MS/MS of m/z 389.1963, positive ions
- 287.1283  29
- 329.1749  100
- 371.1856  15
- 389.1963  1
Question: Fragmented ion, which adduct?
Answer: [M+H]+
Question: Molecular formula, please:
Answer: C22H28O6
Question: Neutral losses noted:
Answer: H2O (water) to 371.1856, C2H4O2 (acetic acid) to 329.1749
Question: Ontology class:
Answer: 1-benzopyrans
Question: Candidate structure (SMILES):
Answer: CCCC(CC(=O)O)c1c(O)c2c(c3c1OC(C)(C)C=C3)OC(C)C(C)C2=O
Question: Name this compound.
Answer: Calolongic acid
Question: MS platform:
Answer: Orbitrap ID-X
Question: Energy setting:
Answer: NCE 30
